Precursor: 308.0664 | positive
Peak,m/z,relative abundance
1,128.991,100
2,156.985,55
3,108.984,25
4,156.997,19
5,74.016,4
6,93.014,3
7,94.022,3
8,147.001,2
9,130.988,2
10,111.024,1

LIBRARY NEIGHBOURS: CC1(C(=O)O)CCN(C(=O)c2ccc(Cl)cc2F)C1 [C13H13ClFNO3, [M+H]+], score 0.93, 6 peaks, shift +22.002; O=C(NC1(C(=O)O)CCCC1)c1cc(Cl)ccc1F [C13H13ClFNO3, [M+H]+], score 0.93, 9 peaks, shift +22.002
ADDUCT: [M+H]+
NEUTRAL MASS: 307.0587
CANDIDATE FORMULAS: C13H13ClF3NO2 (+1.4 ppm), C16H15ClFNS (-2.1 ppm), C7H16F2N3O4PS (+7.8 ppm); 64 CHNOPSFCl formulas within 10 ppm
FORMULA: C13H13ClF3NO2
GROUPS: amide, alcohol, benzene ring, piperidine, aryl fluoride, aryl chloride
SMILES: O=C(c1cc(Cl)ccc1F)N1CCC(O)(C(F)F)CC1
INSTRUMENT: Bruker timsTOF Pro 2
COLLISION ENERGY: 60 eV
CCS: 164.2
